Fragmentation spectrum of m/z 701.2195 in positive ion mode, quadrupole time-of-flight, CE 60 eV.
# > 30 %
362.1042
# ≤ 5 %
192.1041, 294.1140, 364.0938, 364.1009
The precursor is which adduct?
[2M+Na]+
From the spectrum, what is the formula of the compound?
C16H21NO5S
Assigned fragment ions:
362.1042 C16H21NNaO5S+
Structure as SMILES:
COc1ccccc1S(=O)(=O)N1C(C(=O)O)CC2CCCCC21
Chemical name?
(2S,3aS,7aS)-1-(2-methoxybenzenesulfonyl)-octahydro-1H-indole-2-carboxylic acid
